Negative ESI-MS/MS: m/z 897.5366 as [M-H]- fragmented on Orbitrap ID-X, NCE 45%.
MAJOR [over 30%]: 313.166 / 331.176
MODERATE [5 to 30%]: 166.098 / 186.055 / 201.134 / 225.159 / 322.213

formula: C48H70N10O7
rdbe: 19
smiles: CCC(C)C(NC(=O)C(N)CC(C)C)C(=O)N1CCCC1C(=O)N1CCCC1C(=O)NC(Cc1ccccc1)C(=O)NC(Cc1c[nH]c2ccccc12)C(=O)NC(CCCCN)C(N)=O
